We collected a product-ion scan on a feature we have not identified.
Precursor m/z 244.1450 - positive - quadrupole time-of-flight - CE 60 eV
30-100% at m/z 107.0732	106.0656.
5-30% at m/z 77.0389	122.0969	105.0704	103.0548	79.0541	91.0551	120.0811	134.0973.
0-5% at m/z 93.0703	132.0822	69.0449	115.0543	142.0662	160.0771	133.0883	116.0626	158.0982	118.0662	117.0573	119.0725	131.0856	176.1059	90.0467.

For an [M+H]+ ion, the uncharged species has mass 244.1450 - 1.0073 = 243.1377 Da.
Got 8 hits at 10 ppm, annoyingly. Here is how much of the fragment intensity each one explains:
C14H17N3O +2.3 ppm, 100%
C11H18FN3O2 -2.4 ppm, 91%
C7H14FN9 +8.7 ppm, 99%
Alternative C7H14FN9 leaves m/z 160.0771 unexplained; C14H17N3O annotates it as C10H10NO+.
Chosen: C14H17N3O. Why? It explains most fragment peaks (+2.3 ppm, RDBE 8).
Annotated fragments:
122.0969 C8H12N+, loss of C6H6N2O
107.0732 C7H9N+, loss of C7H9N2O
106.0656 C7H8N+, loss of C7H10N2O
105.0704 C8H9+, loss of C6H9N3O
103.0548 C8H7+, loss of C6H11N3O
91.0551 C7H7+, loss of C7H11N3O
77.0389 C6H5+, loss of C8H13N3O; phenyl
The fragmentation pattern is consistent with C(CC(=O)Nc1ccc(C)c(C)c1)n1cccn1, formula C14H17N3O.
